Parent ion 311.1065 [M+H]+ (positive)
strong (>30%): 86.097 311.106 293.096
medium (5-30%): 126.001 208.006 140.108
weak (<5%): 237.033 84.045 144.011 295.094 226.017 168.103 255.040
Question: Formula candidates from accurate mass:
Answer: C8H17F3N2O7 (+1.4 ppm), C14H18N2O4S (+1.6 ppm), C16H20Cl2N2 (-3.6 ppm), C11H16F2N2O6 (+5.1 ppm); 55 CHNOPSFCl formulas within 10 ppm
Question: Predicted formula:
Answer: C14H18N2O4S
Question: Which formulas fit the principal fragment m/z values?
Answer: 293.096 C14H17N2O3S+, 126.001 C5H4NOS+, 86.097 C5H12N+
Question: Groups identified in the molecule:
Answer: carboxylic acid; amide; lactam; thiophene
Question: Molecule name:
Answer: 5-[1-(2-methylpropyl)-5-oxopyrrolidine-3-amido]thiophene-3-carboxylic acid
Question: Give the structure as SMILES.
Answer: CC(C)CN1CC(C(=O)Nc2cc(C(=O)O)cs2)CC1=O
Question: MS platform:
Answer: Bruker timsTOF Pro 2
Question: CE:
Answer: 20 eV
Question: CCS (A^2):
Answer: 177.8
